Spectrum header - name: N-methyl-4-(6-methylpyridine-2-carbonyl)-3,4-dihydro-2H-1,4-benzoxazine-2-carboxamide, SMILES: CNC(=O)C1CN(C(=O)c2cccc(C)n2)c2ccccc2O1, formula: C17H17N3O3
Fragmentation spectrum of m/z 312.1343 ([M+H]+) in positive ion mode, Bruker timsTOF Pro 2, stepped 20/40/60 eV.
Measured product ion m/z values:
+++ (above 30% of base peak): 312.135, 92.050, 134.060 | ++ (5-30%): 120.045, 175.087 | + (below 5%): 106.066, 138.055, 151.087, 110.060
CCS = 165.4
